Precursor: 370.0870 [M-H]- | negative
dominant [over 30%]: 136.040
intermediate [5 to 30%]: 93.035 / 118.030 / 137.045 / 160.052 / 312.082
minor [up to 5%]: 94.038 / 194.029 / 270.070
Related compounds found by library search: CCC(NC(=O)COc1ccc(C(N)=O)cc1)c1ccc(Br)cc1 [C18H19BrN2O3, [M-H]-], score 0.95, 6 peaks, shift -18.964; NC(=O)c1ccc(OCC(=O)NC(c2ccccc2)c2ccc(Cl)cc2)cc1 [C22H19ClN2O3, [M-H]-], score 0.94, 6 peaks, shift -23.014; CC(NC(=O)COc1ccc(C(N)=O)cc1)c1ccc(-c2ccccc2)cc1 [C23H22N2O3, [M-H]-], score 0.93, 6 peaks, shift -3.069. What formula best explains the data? C18H17N3O4S. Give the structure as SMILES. Cc1cc(-c2csc(NC(=O)COc3ccc(C(N)=O)cc3)n2)c(C)o1. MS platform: Bruker timsTOF Pro 2. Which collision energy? 40 eV. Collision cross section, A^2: 199.1.
